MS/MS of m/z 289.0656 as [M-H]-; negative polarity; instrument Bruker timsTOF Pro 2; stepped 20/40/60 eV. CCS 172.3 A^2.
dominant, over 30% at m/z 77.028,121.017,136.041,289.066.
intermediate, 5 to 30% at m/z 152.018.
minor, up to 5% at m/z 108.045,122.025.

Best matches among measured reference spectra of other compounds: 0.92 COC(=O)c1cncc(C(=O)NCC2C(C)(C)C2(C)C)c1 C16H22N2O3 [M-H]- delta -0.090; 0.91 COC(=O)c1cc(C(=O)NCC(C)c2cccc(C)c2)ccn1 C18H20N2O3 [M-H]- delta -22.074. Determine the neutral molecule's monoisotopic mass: 290.0725. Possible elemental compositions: C14H14N2O3S (+1.3 ppm), C9H17F3N2OS2 (-1.9 ppm), C13H19ClO3S (-5.1 ppm); 56 CHNOPSFCl formulas within 10 ppm. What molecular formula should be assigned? C14H14N2O3S. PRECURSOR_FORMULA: C14H13N2O3S-. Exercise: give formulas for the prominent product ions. 152.018 C7H6NOS-; 136.041 C7H6NO2-; 121.017 C6H3NO2-; 77.028 C5H3N-. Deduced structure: COC(=O)c1cncc(C(=O)NCCc2ccsc2)c1.
